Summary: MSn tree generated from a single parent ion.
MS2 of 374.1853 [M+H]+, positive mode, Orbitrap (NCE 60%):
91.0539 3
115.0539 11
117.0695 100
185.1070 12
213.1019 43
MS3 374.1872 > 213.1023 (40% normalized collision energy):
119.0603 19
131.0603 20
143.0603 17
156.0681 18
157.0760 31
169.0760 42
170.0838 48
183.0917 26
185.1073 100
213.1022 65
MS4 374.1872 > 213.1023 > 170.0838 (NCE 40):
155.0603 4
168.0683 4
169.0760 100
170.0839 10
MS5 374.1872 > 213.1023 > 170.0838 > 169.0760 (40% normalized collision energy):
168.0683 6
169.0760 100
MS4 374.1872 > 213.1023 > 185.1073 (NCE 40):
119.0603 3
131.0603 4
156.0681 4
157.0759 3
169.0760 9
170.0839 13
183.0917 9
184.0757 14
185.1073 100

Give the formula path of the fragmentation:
C23H24N3O2+ -(C10H11NO)-> C13H13N2O+ -(C2H3O)-> C11H10N2+ -(H)-> C11H9N2+
C23H24N3O2+ -(C10H11NO)-> C13H13N2O+ -(CO)-> C12H13N2+
1. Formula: C23H23N3O2
2. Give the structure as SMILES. O=C(CN1C(=O)C2CCCC2=Nc2ccccc21)NC1CCc2ccccc21
